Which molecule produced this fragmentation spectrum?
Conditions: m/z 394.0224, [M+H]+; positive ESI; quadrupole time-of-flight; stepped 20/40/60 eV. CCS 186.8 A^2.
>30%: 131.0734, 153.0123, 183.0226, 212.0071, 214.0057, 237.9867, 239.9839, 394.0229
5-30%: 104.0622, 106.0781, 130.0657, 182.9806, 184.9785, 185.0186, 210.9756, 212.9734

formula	C16H16BrN3O2S
groups	urea; benzene ring; thiazole; aryl bromide
smiles	N(C(=O)N1Cc2ccc(C)c(Br)c2C1)c1nc2c(s1)COCC2
name	4-bromo-5-methyl-N-{4H,6H,7H-pyrano[4,3-d][1,3]thiazol-2-yl}-2,3-dihydro-1H-isoindole-2-carboxamide
